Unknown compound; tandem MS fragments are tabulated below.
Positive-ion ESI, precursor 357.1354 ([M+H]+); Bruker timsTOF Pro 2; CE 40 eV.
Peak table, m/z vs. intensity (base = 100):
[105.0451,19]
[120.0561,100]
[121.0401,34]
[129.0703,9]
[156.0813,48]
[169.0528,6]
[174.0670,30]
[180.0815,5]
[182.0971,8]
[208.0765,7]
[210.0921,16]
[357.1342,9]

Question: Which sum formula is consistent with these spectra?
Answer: C21H16N4O2
Question: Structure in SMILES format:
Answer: O=C1CC(c2nc(-c3cccnc3)no2)CN1c1cccc2ccccc12
Question: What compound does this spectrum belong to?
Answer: 1-(naphthalen-1-yl)-4-[3-(pyridin-3-yl)-1,2,4-oxadiazol-5-yl]pyrrolidin-2-one
